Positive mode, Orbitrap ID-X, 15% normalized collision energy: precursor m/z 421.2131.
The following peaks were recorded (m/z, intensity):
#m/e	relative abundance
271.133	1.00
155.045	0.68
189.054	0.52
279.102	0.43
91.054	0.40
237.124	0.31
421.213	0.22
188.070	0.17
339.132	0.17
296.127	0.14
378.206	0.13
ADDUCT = [M+H]+
FORMULA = C25H28N2O4
SMILES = CC1=C(C(=O)OC2CCCC2C)C(c2ccccc2OCc2ccccc2)NC(=O)N1
NAME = 2-methylcyclopentyl 4-[2-(benzyloxy)phenyl]-6-methyl-2-oxo-1,2,3,4-tetrahydropyrimidine-5-carboxylate
